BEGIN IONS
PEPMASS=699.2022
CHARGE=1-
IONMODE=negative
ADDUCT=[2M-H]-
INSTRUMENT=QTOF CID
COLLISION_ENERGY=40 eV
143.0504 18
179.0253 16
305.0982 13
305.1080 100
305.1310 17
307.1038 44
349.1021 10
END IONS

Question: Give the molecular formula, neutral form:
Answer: C17H19ClN2O4
Question: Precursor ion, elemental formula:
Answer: C34H37Cl2N4O8-
Question: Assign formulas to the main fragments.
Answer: 143.0504 C10H7O-
Question: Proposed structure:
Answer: Cc1noc(C)c1N(C)C(=O)CC(C)(C(=O)O)c1ccc(Cl)cc1
Question: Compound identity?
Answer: 2-(4-chlorophenyl)-3-[(3,5-dimethyl-1,2-oxazol-4-yl)(methyl)carbamoyl]-2-methylpropanoic acid
